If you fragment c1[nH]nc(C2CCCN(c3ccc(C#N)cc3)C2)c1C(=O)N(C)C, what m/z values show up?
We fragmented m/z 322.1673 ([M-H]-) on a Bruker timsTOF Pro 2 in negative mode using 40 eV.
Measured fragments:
- abundant, 30-100%: 192.1141 [C10H14N3O-], 133.0412 [C7H5N2O-]
- less abundant, 5-30%: 117.0456 [C7H5N2-], 164.0816 [C8H10N3O-]
